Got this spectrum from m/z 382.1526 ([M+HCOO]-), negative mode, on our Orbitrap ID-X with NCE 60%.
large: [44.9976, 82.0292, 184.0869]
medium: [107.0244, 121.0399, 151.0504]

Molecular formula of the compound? C18H19N5O2. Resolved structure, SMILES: Cc1oncc1C(=O)NCCn1nc(-c2ccccn2)cc1C1CC1.
